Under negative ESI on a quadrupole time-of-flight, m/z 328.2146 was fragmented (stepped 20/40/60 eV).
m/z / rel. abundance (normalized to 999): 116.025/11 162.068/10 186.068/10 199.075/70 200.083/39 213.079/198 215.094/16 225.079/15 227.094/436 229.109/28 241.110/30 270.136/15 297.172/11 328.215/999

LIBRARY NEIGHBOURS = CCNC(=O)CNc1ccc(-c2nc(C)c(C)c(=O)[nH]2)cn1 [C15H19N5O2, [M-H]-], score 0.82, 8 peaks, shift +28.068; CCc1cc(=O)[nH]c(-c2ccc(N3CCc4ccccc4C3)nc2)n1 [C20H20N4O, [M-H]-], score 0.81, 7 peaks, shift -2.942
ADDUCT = [M-H]-
NEUTRAL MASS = 329.2216
CANDIDATE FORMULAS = C10H29ClFN9 (+0.1 ppm), C18H27N5O (+1.0 ppm), C17H32ClN3O (-4.6 ppm), C13H27F4N5 (+4.9 ppm), C12H29F2N5O3 (-6.0 ppm); 12 CHNOPSFCl formulas within 10 ppm
FORMULA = C18H27N5O
FRAGMENTS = 227.094 C12H11N4O-, 213.079 C11H9N4O-, 199.075 C11H9N3O-
GROUPS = primary amine; pyridine; pyrimidine
SMILES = Cc1nc(-c2ccc(N(C)CCC(N)C(C)C)nc2)[nH]c(=O)c1C
NAME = 2-{6-[(3-amino-4-methylpentyl)(methyl)amino]pyridin-3-yl}-5,6-dimethyl-3,4-dihydropyrimidin-4-one
